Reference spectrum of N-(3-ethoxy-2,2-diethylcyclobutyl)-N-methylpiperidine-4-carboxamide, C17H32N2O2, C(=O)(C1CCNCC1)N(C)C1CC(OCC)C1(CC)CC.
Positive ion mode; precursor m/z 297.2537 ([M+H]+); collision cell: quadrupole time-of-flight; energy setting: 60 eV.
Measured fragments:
mass/charge Height label
67.055 0.03 C5H7+
77.040 0.17 C6H5+
78.034 0.03 C5H4N+
79.055 0.10 C6H7+
81.071 0.11 C6H9+
82.066 0.12 C5H8N+
84.046 0.05 C4H6NO+
84.082 1.00 C5H10N+
91.055 0.04
92.049 0.03 C6H6N+
93.058 0.09 C6H7N+
94.066 0.63 C6H8N+
96.081 0.04 C6H10N+
109.101 0.11 C8H13+
112.077 0.37 C6H10NO+
112.112 0.03 C7H14N+
Collision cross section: 177.8
